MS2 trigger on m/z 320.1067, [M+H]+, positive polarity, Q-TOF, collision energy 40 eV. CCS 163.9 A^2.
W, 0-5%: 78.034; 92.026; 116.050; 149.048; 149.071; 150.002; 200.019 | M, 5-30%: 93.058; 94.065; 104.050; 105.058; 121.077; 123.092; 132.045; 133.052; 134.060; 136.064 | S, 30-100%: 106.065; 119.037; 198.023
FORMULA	C15H17N3O3S
SMILES	CS(=O)(=O)Nc1ccccc1C(=O)NCCc1ccccn1
NAME	2-methanesulfonamido-N-[2-(pyridin-2-yl)ethyl]benzamide
